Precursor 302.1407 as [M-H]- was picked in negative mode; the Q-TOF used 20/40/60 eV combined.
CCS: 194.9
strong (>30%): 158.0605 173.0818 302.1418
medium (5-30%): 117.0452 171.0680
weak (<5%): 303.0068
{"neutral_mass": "303.1484", "precursor_ion": "C18H16N5-", "fragments": "173.0818 C9H9N4-, 171.0680 C9H7N4-, 158.0605 C8H6N4-", "formula": "C18H17N5", "rdbe": "13", "groups": "aniline nitrogen, benzene ring, indole", "smiles": "Cn1cnnc1-c1cccc(NCc2cccc3cc[nH]c23)c1", "name": "N-[(1H-indol-7-yl)methyl]-3-(4-methyl-4H-1,2,4-triazol-3-yl)aniline"}
